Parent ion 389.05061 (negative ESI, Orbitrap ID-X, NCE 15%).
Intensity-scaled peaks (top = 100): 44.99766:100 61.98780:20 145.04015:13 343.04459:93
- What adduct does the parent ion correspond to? [M+HCOO]-
- Give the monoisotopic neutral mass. 344.0524
- Molecular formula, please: C17H17BrN2O
- Precursor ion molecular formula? C18H18BrN2O3-
- Functional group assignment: lactam, aniline nitrogen, benzene ring, aryl bromide
- Identify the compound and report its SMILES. CCCN1C(=O)c2ccccc2NC1c1ccc(Br)cc1
- Molecule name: 2-(4-bromophenyl)-3-propyl-2,3-dihydroquinazolin-4(1H)-one
